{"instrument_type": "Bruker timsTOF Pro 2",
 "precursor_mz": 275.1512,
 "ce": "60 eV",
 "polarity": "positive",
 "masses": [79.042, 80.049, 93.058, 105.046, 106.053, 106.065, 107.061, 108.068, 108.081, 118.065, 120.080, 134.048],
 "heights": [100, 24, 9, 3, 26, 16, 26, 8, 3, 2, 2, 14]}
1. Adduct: [M+H]+
2. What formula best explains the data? C14H18N4O2
3. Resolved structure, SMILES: CCC(NC(=O)Nc1c(C)noc1C)c1ccncc1
